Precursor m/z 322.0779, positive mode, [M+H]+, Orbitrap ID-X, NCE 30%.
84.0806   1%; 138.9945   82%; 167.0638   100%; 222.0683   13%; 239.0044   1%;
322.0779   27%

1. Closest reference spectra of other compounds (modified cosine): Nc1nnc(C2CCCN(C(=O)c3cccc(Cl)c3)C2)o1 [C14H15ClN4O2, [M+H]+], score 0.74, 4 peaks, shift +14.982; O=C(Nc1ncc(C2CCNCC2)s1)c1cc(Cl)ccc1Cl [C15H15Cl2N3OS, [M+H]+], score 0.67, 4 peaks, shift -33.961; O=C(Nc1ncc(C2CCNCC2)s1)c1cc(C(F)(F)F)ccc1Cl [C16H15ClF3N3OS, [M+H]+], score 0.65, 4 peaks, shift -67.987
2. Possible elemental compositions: C12H11N5O6 (-1.0 ppm), C15H16ClN3OS (+1.1 ppm), C14H18Cl2FNO2 (+2.4 ppm), C12H14ClF2N3O3 (+4.5 ppm); 35 CHNOPSFCl formulas within 5 ppm
3. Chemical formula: C15H16ClN3OS
4. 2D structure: Cc1nnc(C2CCCN(C(=O)c3ccc(Cl)cc3)C2)s1
